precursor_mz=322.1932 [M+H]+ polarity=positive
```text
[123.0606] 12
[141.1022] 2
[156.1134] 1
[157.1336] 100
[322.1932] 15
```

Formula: C17H24FN3O2
Precursor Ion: C17H25FN3O2+
Fragments: 157.1336 C8H17N2O+; 123.0606 C8H8F+
Smiles: CC(=O)N1CCC(CN(C)C(=O)NCc2ccc(F)c(C)c2)C1
Instrument: Orbitrap ID-X
Collision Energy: 15% (normalized)
